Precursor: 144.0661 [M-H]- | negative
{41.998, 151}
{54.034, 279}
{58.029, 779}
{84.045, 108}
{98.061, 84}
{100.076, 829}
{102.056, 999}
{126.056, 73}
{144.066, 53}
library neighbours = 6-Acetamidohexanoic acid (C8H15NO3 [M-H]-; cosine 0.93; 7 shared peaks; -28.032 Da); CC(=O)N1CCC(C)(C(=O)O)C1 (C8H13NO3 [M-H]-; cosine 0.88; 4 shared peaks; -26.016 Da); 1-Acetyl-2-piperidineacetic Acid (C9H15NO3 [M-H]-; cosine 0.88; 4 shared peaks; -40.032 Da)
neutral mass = 145.0739
formula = C6H11NO3
precursor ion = C6H10NO3-
fragments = 102.056 C4H8NO2-, 100.076 C5H10NO-, 58.029 C2H4NO-
neutral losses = C2H2O (ketene) to 102.056; CO2 (carbon dioxide) to 100.076
diagnostic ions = 41.998 = cyanate
rdbe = 2
np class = Fatty acids; Fatty Acids and Conjugates
groups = carboxylic acid, amide
smiles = CC(=O)NCCCC(=O)O
name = 4-Acetamidobutyric acid
main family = Hominidae
instrument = Orbitrap ID-X
collision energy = 30% (normalized)
